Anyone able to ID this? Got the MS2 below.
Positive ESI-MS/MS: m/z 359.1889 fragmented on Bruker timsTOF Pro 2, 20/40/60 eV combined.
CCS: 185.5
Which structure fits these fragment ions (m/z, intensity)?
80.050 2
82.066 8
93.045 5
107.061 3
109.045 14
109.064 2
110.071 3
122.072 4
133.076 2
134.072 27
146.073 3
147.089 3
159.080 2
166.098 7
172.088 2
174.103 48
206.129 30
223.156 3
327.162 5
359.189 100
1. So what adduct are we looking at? [M+H]+
2. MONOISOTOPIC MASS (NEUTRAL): 358.1805
3. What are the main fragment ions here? 206.129 C11H16N3O+, 174.103 C10H12N3+, 134.072 C7H8N3+, 109.045 C7H6F+, 82.066 C5H8N+
4. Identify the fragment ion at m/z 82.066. C5H8N+
5. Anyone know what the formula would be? C19H23FN4O2
6. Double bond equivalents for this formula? 10
7. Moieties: amide, methoxy, aniline nitrogen, benzene ring, pyrrolidine, pyrimidine, aryl fluoride
8. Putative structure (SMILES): COC1CC(CNC(=O)Cc2ccccc2F)N(c2cc(C)ncn2)C1
